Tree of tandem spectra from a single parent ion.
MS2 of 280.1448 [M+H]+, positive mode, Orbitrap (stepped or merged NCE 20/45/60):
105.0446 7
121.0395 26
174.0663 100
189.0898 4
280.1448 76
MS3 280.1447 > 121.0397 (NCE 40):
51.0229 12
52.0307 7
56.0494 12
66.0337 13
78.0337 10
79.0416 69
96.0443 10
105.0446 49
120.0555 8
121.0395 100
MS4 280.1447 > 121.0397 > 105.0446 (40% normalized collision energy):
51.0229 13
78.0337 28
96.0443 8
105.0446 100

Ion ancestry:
C17H18N3O+ -(C11H13N)-> C6H5N2O+ -(O)-> C6H5N2+
{"formula": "C17H17N3O", "smiles": "CCC(Cc1ccccc1)c1nc(-c2cccnc2)no1"}
